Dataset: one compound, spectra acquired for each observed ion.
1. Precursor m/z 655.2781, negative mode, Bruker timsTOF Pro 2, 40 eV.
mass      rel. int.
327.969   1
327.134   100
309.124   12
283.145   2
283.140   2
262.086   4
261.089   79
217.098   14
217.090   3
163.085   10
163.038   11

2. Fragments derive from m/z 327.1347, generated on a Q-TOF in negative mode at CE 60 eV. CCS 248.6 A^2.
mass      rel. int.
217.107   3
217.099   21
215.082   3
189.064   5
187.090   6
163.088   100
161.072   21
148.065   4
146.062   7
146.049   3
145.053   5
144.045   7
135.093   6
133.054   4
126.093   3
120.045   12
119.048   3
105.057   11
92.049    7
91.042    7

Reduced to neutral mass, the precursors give 328.1427 from 655.2781 as [2M-H]-, 328.1420 from 327.1347 as [M-H]-.
What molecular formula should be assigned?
C18H20N2O4
Assign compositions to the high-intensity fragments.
from the [2M-H]- precursor, 327.134 C18H19N2O4-; 309.124 C18H17N2O3-; 261.089 C13H13N2O4-; 217.098 C12H13N2O2-
Q: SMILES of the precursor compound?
CN(C)C(=O)c1cccc(NC(=O)C2C3C=CC(C3)C2C(=O)O)c1
